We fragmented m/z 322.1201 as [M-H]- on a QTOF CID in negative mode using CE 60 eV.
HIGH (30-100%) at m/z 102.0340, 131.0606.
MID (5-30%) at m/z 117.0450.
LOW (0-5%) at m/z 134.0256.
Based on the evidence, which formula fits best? C18H17N3O3. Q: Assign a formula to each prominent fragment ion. 131.0606 C8H7N2-; 117.0450 C7H5N2-; 102.0340 C7H4N-. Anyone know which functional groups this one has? carboxylic acid; amide; benzene ring; pyrazole. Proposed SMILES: CN(Cc1ccc(C(=O)O)cc1)C(=O)Cn1ncc2ccccc21.
